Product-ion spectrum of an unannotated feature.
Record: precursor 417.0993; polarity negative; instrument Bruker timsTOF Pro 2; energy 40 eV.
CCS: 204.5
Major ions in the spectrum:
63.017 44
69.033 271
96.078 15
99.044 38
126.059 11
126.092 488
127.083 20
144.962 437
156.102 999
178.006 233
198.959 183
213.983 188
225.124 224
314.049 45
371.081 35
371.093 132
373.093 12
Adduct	[M+HCOO]-
Neutral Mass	372.1007
Precursor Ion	C18H23Cl2N2O5-
Fragments	371.093 C17H21Cl2N2O3-, 225.124 C11H17N2O3-, 213.983 C9H6Cl2NO-, 178.006 C9H5ClNO-, 156.102 C8H14NO2-, 144.962 C6H3Cl2-, 126.092 C7H12NO-, 69.033 C4H5O-
Neutral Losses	CH2O2 (formic acid from the adduct) to 371.093
Formula	C17H22Cl2N2O3
Rdbe	7
Groups	urea; benzene ring; morpholine; aryl chloride
Smiles	C1N(C(=O)NC(C)c2cc(Cl)ccc2Cl)CCOC12CCOCC2
Name	N-[(1R)-1-(2,5-dichlorophenyl)ethyl]-1,9-dioxa-4-azaspiro[5.5]undecane-4-carboxamide
